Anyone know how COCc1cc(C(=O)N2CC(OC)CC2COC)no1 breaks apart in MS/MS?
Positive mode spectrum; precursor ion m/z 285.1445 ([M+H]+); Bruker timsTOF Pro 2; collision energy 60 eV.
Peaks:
+ (≤ 5 %) at m/z 67.055 [C5H7+] / 109.041 [C5H5N2O+] / 149.071 [C8H9N2O+].
++ (5–30 %) at m/z 77.039 / 78.034 [C5H4N+] / 81.033 [C5H5O+] / 82.029 [C4H4NO+] / 82.041 [C5H6O+] / 82.065 [C5H8N+] / 84.045 [C4H6NO+] / 97.065 [C6H9O+] / 98.061 [C5H8NO+] / 106.064 / 108.045 [C6H6NO+].
+++ (> 30 %) at m/z 80.050 [C5H6N+] / 140.035 [C6H6NO3+].
CCS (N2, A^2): 163.5
